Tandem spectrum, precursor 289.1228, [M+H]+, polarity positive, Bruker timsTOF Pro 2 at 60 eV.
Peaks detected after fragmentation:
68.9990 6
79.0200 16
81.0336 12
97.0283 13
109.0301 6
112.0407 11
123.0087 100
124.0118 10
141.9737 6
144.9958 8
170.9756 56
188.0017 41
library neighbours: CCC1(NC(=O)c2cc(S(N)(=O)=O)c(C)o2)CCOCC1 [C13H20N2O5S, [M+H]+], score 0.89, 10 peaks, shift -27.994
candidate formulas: C12H18ClFN4O (+0.7 ppm), C15H19F3S (-1.5 ppm), C12H20N2O4S (+4.0 ppm), C11H22ClFO5 (+5.4 ppm), C11H23Cl2FN2O (-5.6 ppm); 35 CHNOPSFCl formulas within 10 ppm
formula: C12H20N2O4S
fragments: 188.0017 C6H6NO4S+, 170.9756 C6H3O4S+, 81.0336 C5H5O+
groups: amide, sulfonamide, furan
smiles: Cc1oc(C(=O)NC(C)C(C)(C)C)cc1S(N)(=O)=O
